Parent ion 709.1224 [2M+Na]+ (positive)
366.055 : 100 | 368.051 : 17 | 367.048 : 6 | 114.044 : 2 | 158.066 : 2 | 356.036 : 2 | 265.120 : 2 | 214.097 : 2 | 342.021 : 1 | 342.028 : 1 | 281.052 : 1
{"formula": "C13H17N3O4S2", "smiles": "Cc1nnc(C2CN(S(=O)(=O)c3cc(C)sc3C)CCO2)o1", "instrument": "Bruker timsTOF Pro 2", "collision_energy": "60 eV", "ccs": "250.6"}
